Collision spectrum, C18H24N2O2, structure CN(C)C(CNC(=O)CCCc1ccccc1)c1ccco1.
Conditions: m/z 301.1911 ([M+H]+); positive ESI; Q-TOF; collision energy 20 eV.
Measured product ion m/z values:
peaks = [(110.061, 916), (147.081, 256), (256.134, 1000), (301.191, 40)]
